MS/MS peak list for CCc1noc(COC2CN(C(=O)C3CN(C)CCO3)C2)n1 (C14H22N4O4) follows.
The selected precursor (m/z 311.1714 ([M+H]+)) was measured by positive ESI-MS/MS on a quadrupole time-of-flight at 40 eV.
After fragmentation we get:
mz = { 100.0762, 70.0662, 72.0819, 81.0457 };
rel_int = { 100, 16, 8, 3 };
assignment = ["C5H10NO+", "C4H8N+", "C4H10N+", "C4H5N2+"]
